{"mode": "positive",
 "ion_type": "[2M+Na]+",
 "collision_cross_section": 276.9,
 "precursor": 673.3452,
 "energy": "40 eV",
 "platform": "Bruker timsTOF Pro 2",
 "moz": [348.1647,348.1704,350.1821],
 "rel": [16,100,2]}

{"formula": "C19H23N3O2"}
